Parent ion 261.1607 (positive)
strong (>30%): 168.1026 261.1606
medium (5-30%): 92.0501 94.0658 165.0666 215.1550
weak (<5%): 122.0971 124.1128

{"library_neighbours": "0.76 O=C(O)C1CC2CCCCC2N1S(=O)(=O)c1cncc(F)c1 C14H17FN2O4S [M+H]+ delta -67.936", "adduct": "[M+H]+", "neutral_mass": "260.1525", "formula": "C15H20N2O2", "neutral_losses": "CH2O2 (formic acid (or H2O + CO)) to 215.1550", "smiles": "O=C(O)C1CC2CCCCC2N1Cc1cccnc1", "instrument": "Bruker timsTOF Pro 2", "collision_energy": "20 eV", "ccs": "158.1"}
